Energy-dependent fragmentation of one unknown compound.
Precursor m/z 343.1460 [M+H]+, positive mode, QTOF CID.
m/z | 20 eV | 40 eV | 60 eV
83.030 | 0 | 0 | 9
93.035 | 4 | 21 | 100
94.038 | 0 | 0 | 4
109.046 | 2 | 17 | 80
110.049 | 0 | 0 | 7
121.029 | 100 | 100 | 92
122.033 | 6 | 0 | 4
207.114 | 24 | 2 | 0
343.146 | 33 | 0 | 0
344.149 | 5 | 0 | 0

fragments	109.046 C7H6F+
formula	C19H19FN2O3
smiles	O=C(Cc1cccc(F)c1)N1CCN(C(=O)c2cccc(O)c2)CC1
name	2-(3-fluorophenyl)-1-[4-(3-hydroxybenzoyl)piperazin-1-yl]ethan-1-one
